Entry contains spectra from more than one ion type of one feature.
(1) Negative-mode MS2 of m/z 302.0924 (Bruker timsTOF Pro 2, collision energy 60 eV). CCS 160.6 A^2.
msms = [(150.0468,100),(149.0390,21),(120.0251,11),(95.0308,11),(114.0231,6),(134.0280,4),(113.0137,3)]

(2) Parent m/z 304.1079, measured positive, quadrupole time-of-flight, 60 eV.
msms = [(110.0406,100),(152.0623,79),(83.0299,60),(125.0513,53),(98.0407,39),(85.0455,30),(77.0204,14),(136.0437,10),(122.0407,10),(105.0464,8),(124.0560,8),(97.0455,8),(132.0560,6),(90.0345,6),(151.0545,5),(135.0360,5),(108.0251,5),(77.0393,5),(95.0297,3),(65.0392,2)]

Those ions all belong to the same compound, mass 303.0997 from 302.0924 as [M-H]-; 303.1006 from 304.1079 as [M+H]+.
Q: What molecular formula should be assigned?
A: C13H13F4N3O
Q: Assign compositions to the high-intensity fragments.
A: from the [M+H]+ precursor, 152.0623 C7H7FN3+; 132.0560 C7H6N3+; 85.0455 C5H6F+; 77.0204 C3H3F2+
Q: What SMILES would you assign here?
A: CC(C)(CC(=O)Nc1n[nH]c2cc(F)ccc12)C(F)(F)F
